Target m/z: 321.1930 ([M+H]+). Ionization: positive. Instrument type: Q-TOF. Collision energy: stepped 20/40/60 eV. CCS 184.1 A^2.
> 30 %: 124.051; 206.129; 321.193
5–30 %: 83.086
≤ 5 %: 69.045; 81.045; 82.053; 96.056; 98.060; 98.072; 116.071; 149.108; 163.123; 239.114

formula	C16H24N4O3
smiles	Cn1cc(NC(=O)NC2CC(C(=O)O)C2)c(C2CCCCC2)n1
name	3-{[(3-cyclohexyl-1-methyl-1H-pyrazol-4-yl)carbamoyl]amino}cyclobutane-1-carboxylic acid
